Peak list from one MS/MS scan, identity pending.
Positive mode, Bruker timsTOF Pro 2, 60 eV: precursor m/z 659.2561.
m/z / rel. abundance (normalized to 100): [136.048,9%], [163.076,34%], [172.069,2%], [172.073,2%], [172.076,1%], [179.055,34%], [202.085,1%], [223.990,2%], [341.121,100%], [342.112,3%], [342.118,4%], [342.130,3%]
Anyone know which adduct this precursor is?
[2M+Na]+
Formula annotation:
C15H18N4O4
What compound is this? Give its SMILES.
n1c(C)noc1CNC(=O)NC(C)(C)c1ccc2c(c1)OCO2
